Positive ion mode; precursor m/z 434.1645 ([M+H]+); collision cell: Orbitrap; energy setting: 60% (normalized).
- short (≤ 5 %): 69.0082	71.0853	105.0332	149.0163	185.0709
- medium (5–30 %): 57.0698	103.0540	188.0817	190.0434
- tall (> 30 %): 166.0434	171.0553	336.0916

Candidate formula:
C23H23N5O2S
2D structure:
c1c(-c2ccccc2)[nH]c(-n2nc(-c3cccs3)cc2NC(=O)CC(C)(C)C)nc1=O
